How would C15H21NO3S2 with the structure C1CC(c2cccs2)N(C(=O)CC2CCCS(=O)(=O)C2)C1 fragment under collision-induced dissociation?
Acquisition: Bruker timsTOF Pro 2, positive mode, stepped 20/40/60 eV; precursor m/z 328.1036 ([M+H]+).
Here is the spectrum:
+++, > 30 % | 70.0659 [C4H8N+]; 81.0706 [C6H9+]; 97.0111 [C5H5S+]; 137.0424 [C8H9S+]; 147.0481 [C6H11O2S+]; 175.0429 [C7H11O3S+]; 244.1009 [C11H18NO3S+]; 328.1044 [C15H22NO3S2+]
Collision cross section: 169.2
